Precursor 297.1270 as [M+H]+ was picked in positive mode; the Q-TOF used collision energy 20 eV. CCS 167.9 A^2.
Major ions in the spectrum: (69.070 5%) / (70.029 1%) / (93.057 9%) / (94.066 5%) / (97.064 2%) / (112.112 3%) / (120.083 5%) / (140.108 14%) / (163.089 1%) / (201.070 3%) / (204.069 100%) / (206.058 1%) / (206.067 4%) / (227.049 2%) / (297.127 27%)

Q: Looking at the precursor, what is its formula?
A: C14H21N2O3S+
Q: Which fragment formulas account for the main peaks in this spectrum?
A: 204.069 C8H14NO3S+; 201.070 C8H13N2O2S+; 140.108 C8H14NO+; 94.066 C6H8N+; 93.057 C6H7N+; 69.070 C5H9+
Q: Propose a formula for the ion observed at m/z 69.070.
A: C5H9+
Q: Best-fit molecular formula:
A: C14H20N2O3S
Q: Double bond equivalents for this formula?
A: 6
Q: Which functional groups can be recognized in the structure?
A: amide, aniline nitrogen, sulfonamide, benzene ring
Q: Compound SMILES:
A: CC(C(=O)NCCS(=O)(=O)Nc1ccccc1)C1CC1
